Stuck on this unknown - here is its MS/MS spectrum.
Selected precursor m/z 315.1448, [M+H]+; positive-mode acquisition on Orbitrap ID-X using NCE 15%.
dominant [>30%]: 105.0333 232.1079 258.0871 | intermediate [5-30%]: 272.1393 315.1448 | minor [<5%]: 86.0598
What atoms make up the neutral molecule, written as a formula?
C16H18N4O3
Assigned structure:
O=C(NC1CC1)N1CCOC(c2noc(-c3ccccc3)n2)C1
